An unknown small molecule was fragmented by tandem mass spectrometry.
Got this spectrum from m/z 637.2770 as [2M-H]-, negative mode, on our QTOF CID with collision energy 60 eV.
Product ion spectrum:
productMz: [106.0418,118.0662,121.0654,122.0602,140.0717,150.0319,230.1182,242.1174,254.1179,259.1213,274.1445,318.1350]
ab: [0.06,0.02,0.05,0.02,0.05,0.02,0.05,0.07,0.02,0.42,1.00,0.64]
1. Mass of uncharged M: 319.1420
2. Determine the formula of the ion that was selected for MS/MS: C34H41N2O10-
3. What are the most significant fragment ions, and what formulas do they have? 318.1350 C17H20NO5-; 274.1445 C16H20NO3-; 242.1174 C15H16NO2-; 140.0717 C7H10NO2-; 106.0418 C7H6O-
4. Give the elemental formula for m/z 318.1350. C17H20NO5-
5. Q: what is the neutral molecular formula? C17H21NO5
6. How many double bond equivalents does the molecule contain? 8
7. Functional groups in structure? carboxylic acid, amide, methoxy, benzene ring
8. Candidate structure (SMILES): COc1cc(C(=O)O)ccc1CCNC(=O)C1CC2CCC1O2
